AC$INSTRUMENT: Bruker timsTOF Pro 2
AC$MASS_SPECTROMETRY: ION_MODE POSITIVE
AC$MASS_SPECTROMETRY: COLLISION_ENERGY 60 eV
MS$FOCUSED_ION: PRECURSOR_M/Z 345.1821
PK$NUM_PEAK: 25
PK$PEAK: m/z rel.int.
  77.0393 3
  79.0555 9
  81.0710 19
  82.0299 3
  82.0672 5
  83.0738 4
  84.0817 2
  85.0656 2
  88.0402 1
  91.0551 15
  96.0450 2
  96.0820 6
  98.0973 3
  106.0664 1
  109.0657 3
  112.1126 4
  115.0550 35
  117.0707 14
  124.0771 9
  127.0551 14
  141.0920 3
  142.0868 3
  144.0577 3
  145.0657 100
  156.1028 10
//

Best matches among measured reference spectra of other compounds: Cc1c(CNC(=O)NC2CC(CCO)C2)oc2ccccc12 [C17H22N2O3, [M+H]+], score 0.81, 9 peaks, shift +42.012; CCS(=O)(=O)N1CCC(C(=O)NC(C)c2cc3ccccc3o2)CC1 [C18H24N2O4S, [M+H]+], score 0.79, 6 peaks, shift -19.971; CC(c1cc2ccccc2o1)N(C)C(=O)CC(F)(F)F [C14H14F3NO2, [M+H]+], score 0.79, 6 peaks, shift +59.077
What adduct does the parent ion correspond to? [M+H]+
Molecule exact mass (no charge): 344.1736
Formulas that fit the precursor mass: C16H31ClF2OS (-1.2 ppm), C19H24N2O4 (+3.5 ppm), C20H25FN2S (+7.5 ppm); 52 CHNOPSFCl formulas within 10 ppm
Formula: C19H24N2O4
Fragment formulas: 156.1028 C8H14NO2+; 145.0657 C10H9O+; 127.0551 C10H7+; 124.0771 C7H10NO+; 117.0707 C9H9+; 115.0550 C9H7+; 91.0551 C7H7+; 81.0710 C6H9+
Please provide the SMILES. COC(=O)C1CCN(C(=O)NCc2oc3ccccc3c2C)CC1C
Identify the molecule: methyl 3-methyl-1-{[(3-methyl-1-benzofuran-2-yl)methyl]carbamoyl}piperidine-4-carboxylate
